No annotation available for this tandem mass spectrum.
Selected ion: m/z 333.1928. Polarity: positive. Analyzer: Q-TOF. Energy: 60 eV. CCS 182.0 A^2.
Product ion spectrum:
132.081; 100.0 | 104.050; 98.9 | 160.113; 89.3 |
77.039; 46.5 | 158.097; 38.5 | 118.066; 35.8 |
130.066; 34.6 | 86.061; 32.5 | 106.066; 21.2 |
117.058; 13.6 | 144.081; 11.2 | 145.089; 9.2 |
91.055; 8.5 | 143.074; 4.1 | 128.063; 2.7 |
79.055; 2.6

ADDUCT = [M+H]+
FORMULA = C17H24N4O3
NAME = N4-(1-phenylpiperidin-3-yl)morpholine-2,4-dicarboxamide
SMILES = c1ccccc1N1CCCC(NC(=O)N2CCOC(C(N)=O)C2)C1
